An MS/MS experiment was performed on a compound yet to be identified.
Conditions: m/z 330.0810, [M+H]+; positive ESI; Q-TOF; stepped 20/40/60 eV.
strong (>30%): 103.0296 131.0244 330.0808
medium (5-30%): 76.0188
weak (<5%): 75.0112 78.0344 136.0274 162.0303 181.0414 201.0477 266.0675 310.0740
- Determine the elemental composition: C15H9F2N5O2
- Identify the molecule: 4-{3-[2-(2,2-difluoroethoxy)pyridin-3-yl]-1,2,4-oxadiazol-5-yl}pyridine-2-carbonitrile
- Assigned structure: N#Cc1cc(-c2nc(-c3cccnc3OCC(F)F)no2)ccn1
